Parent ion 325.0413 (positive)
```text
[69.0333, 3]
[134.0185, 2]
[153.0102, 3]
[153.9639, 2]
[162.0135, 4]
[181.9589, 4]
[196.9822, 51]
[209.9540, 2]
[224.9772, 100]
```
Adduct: [M+H]+
Candidate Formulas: C13H10F5O2P (+0.5 ppm), C14H13ClN2O3S (+1.5 ppm), C12H15ClFO5P (+3.3 ppm); 59 CHNOPSFCl formulas within 5 ppm
Formula: C14H13ClN2O3S
Precursor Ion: C14H14ClN2O3S+
Class: 1-benzothiophenes
Groups: amide, methoxy, benzene ring, thiophene, aryl chloride
Smiles: COc1ccc2c(Cl)c(C(=O)NNC(=O)C3CC3)sc2c1
Instrument: Orbitrap ID-X
Collision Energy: NCE 15/20/60 merged
